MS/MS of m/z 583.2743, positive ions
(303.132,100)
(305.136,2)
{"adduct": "[2M+Na]+", "formula": "C14H20N2O4", "fragments": "303.132 C14H20N2NaO4+", "instrument": "Bruker timsTOF Pro 2", "collision_energy": "20/40/60 eV combined", "ccs": "246.4"}
